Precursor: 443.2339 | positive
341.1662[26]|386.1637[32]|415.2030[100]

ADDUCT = [M+H]+
FORMULA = C28H30N2O3
RDBE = 15
GROUPS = ester; aniline nitrogen; benzene ring
NAME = RHODAMINE 6G
SMILES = C(C)Nc1cc2oc3cc(=NCC)c(C)cc-3c(-c3ccccc3C(=O)OCC)c2cc1C
INSTRUMENT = Orbitrap ID-X
COLLISION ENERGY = NCE 60%
